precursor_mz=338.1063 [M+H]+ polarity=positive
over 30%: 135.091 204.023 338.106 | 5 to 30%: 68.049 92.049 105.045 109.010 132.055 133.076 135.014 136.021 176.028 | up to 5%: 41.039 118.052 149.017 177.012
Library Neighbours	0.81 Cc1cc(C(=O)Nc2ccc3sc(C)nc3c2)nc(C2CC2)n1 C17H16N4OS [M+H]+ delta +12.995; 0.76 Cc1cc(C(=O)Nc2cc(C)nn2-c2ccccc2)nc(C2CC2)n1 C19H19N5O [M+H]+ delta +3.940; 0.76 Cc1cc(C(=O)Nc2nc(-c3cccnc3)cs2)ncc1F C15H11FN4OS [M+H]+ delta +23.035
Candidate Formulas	C16H17ClFN3O2 (-0.9 ppm), C17H15N5OS (-2.1 ppm), C10H21F2NO7S (-4.9 ppm); 34 CHNOPSFCl formulas within 5 ppm
Formula	C17H15N5OS
Smiles	Cc1cc(C(=O)Nc2nc(-c3cccnc3)cs2)nc(C2CC2)n1
Instrument	Orbitrap ID-X, MSn scans merged into one pseudo-MS2
Collision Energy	NCE 20/40/45/60 merged
